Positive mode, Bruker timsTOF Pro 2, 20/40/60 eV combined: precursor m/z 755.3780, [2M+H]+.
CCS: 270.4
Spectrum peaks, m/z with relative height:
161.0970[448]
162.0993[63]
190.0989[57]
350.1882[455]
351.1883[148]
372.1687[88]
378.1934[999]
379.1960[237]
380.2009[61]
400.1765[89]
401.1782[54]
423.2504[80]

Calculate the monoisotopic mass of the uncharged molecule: 377.1852. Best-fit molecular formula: C21H23N5O2. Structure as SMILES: n1c(-c2ccccc2)nnn1CC(=O)N(C)C1CC(c2cccc(OC)c2)C1.
